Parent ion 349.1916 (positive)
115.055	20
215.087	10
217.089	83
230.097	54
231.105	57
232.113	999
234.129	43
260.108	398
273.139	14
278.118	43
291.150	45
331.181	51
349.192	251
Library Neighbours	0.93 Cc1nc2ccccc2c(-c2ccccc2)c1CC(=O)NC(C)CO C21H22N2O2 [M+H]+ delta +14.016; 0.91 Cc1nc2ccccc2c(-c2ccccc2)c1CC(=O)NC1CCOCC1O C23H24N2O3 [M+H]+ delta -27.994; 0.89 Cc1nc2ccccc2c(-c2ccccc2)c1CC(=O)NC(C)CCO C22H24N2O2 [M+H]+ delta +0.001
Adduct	[M+H]+
Formula	C22H24N2O2
Fragments	331.181 C22H23N2O+; 291.150 C19H19N2O+; 260.108 C18H14NO+; 234.129 C17H16N+; 232.113 C17H14N+; 231.105 C17H13N+; 230.097 C17H12N+; 217.089 C16H11N+
Neutral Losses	H2O (water) to 331.181
Groups	amide; alcohol; benzene ring; pyridine
Smiles	Cc1nc2ccccc2c(-c2ccccc2)c1CC(=O)N(C)C(C)CO
Instrument	Bruker timsTOF Pro 2
Collision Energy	40 eV
Ccs	184.1
